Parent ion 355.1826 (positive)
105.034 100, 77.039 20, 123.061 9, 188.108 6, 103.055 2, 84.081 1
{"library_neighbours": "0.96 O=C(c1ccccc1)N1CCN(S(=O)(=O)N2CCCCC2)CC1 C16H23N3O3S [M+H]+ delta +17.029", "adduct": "[M+H]+", "formula": "C21H23FN2O2", "precursor_ion": "C21H24FN2O2+", "diagnostic_ions": "105.034 = benzoyl, 77.039 = phenyl", "smiles": "CC(C(=O)NC1CCN(C(=O)c2ccccc2)CC1)c1cccc(F)c1", "instrument": "Bruker timsTOF Pro 2", "collision_energy": "40 eV", "ccs": "187.3"}
